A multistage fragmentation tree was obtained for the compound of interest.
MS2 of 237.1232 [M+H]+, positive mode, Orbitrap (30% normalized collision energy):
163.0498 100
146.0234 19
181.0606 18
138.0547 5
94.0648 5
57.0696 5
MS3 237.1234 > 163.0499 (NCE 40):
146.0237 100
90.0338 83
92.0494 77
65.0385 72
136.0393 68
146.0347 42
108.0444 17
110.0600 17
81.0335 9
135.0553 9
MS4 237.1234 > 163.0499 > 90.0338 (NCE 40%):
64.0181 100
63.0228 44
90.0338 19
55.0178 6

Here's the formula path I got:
C12H17N2O3+ -(C4H10O)-> C8H7N2O2+ -(C2H3NO2)-> C6H4N+
{"formula": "C12H16N2O3", "smiles": "CC(C)(C)NC(=O)Nc1cccc(C(=O)O)c1"}
